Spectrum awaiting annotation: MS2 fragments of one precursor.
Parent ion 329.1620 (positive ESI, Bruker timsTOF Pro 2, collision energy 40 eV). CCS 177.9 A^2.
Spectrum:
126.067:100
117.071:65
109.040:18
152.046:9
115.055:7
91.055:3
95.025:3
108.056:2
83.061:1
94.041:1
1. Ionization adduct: [M+H]+
2. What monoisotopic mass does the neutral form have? 328.1535
3. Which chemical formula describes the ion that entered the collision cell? C17H21N4O3+
4. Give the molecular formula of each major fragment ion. 152.046 C6H6N3O2+, 126.067 C5H8N3O+, 117.071 C9H9+, 115.055 C9H7+, 109.040 C5H5N2O+, 91.055 C7H7+
5. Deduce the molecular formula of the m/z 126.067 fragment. C5H8N3O+
6. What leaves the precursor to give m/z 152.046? C11H15NO
7. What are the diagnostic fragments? 91.055 = benzyl/tropylium
8. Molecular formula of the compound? C17H20N4O3
9. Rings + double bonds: 10
10. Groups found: alcohol; methoxy; urea; benzene ring; pyrimidine
11. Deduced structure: COc1nccc(NC(=O)N(CCO)C2CCc3ccccc32)n1
